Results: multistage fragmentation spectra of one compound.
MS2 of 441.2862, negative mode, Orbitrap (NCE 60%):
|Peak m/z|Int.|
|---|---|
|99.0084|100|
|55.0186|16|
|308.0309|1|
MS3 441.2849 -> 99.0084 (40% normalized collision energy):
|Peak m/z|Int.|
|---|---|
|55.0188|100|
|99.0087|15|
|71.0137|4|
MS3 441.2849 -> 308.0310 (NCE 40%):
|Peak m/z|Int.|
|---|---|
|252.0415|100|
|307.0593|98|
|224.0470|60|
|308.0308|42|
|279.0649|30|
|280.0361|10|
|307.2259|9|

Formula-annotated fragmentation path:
C24H41O7- -(C20H38O4)-> C4H3O3-
Which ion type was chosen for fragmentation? [M-H]-. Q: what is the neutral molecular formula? C24H42O7. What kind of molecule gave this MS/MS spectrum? Diterpenoids. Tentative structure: CC(CCOC(=O)CCC(=O)O)CCC1(C)C(C)CCC2(C)C1CC(O)C(O)C2(C)O.
